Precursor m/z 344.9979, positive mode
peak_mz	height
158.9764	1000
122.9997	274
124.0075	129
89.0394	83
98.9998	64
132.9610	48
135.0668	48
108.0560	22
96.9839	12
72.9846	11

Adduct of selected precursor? [M+H]+. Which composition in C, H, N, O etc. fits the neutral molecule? C12H10Cl2N4O2S. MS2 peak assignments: 158.9764 C7H5Cl2+; 124.0075 C7H5Cl+; 122.9997 C7H4Cl+; 89.0394 C7H5+. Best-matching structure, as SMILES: Cn1cc(C#N)c(NS(=O)(=O)Cc2ccc(Cl)cc2Cl)n1. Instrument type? Bruker timsTOF Pro 2. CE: 60 eV. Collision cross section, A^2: 167.8.
